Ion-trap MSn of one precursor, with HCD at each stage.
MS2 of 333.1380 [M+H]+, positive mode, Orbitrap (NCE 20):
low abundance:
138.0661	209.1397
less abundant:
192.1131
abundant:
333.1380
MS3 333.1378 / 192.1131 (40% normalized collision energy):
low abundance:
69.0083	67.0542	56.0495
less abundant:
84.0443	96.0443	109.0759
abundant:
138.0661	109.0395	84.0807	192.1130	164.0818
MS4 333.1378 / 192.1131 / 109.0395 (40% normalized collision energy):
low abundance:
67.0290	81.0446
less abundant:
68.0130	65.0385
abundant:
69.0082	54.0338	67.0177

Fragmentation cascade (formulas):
C16H21N4O2S+, minus C6H7NOS gives C10H14N3O+, minus C5H9N gives C5H5N2O+
1. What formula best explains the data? C16H20N4O2S
2. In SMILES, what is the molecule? Cc1cc(=O)nc(N2CCC(NC(=O)Cc3cccs3)CC2)[nH]1
